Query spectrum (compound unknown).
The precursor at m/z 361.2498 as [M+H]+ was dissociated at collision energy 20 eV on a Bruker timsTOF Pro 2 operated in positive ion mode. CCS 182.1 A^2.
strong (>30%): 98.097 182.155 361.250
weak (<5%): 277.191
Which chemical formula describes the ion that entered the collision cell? C21H33N2O3+
What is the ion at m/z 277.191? C16H25N2O2+
Neutral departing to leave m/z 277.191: C5H8O
Candidate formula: C21H32N2O3
Rings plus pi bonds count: 7
Enter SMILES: CC(C)CC(=O)N1CCC(CNc2ccccc2OC2CCOC2)CC1
